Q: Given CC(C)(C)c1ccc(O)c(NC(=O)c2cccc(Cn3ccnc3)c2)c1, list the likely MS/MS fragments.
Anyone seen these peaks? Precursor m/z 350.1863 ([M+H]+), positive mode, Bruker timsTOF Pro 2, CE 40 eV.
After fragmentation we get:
BEGIN PEAKS
89.039 [10] <C7H5+>
90.047 [44] <C7H6+>
118.042 [100]
153.071 [5]
157.077 [3] <C10H9N2+>
170.097 [3] <C12H12N+>
178.124 [4] <C11H16NO+>
180.082 [3] <C13H10N+>
181.067 [16]
182.098 [3] <C13H12N+>
185.072 [10] <C11H9N2O+>
197.086 [7] <C13H11NO+>
198.092 [14] <C13H12NO+>
208.077 [8] <C14H10NO+>
209.062 [35] <C14H9O2+>
225.079 [9] <C14H11NO2+>
226.087 [84] <C14H12NO2+>
249.116 [5] <C17H15NO+>
264.139 [3] <C18H18NO+>
282.149 [3] <C18H20NO2+>
END PEAKS
Collision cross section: 202.7
